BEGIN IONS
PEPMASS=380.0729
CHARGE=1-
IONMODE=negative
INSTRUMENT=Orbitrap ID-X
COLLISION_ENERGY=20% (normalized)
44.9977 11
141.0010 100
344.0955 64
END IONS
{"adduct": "[M+Cl]-", "candidate_formulas": "C18H19NO4S (+0.1 ppm), C13H20ClN5O2S (+2.5 ppm), C11H16F5N5S (-3.4 ppm), C19H20FNS2 (+4.0 ppm), C11H16FN7O3S (+4.5 ppm); 38 CHNOPSFCl formulas within 5 ppm", "formula": "C18H19NO4S", "fragments": "344.0955 C18H18NO4S-; 141.0010 C6H5O2S-", "smiles": "CC(=O)c1cccc(NC(=O)CCCS(=O)(=O)c2ccccc2)c1"}
